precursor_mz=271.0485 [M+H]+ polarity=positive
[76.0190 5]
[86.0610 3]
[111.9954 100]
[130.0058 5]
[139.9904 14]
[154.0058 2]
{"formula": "C11H11ClN2O4", "rdbe": "7", "smiles": "O=C(O)C1CN(C(=O)c2ccc(Cl)cn2)CCO1", "instrument": "Bruker timsTOF Pro 2", "collision_energy": "40 eV", "ccs": "153.7"}
